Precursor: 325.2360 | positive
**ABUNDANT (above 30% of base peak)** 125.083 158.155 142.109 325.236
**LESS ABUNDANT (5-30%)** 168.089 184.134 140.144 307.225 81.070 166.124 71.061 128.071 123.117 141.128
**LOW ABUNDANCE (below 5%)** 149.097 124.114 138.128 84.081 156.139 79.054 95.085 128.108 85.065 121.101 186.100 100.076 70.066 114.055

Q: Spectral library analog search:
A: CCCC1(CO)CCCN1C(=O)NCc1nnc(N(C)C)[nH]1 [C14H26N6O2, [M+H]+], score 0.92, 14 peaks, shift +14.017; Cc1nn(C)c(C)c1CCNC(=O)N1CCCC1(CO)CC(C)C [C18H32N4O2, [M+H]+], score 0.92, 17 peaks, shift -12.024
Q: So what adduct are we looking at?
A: [M+H]+
Q: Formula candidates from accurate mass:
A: C20H33FS (+0.1 ppm), C15H28N6O2 (+4.2 ppm), C12H32N6O2S (-6.2 ppm), C10H26F2N10 (-7.0 ppm), C20H28N4 (-8.2 ppm); 15 CHNOPSFCl formulas within 10 ppm
Q: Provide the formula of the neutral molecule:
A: C15H28N6O2
Q: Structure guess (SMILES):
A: CC(C)CC1(CO)CCCN1C(=O)NCc1nnc(N(C)C)[nH]1
Q: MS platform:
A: Bruker timsTOF Pro 2
Q: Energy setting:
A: 20/40/60 eV combined
